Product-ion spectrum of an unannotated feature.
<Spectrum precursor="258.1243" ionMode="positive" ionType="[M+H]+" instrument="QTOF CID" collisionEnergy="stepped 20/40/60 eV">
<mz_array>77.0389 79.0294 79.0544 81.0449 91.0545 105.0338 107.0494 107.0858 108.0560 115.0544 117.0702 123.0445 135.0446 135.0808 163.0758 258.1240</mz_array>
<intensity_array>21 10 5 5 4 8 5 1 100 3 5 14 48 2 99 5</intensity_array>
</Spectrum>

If [M+H]+ is correct, the neutral compound is 258.1243 - 1.0073 = 257.1170 Da.
Candidates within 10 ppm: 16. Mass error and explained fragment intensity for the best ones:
C11H16FN3O3 -2.1 ppm, 99%
C14H15N3O2 +2.3 ppm, 100%
C12H20NO3P -4.1 ppm, 99%
C9H16ClN7 +5.6 ppm, 99%
C7H12FN9O +8.3 ppm, 100%
Coverage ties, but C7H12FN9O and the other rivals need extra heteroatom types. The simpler C14H15N3O2 is right (+2.3 ppm; RDBE 9).
Reading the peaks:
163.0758 C10H11O2+, loss of C4H5N3
135.0446 C8H7O2+, loss of C6H9N3
123.0445 C7H7O2+, loss of C7H9N3
108.0560 C5H6N3+, loss of C9H10O2
107.0494 C7H7O+, loss of C7H9N3O; hydroxybenzyl
105.0338 C7H5O+, loss of C7H11N3O
79.0544 C6H7+, loss of C8H9N3O2
79.0294 C4H3N2+, loss of C10H13NO2
77.0389 C6H5+, loss of C8H11N3O2; phenyl
Substructure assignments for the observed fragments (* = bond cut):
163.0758 *Cc1ccc2c(c1)OCCCO2
108.0560 *CNc1ncccn1
79.0294 *c1ncccn1
Formula C14H15N3O2 - structure c1cnc(NCc2ccc3c(c2)OCCCO3)nc1.
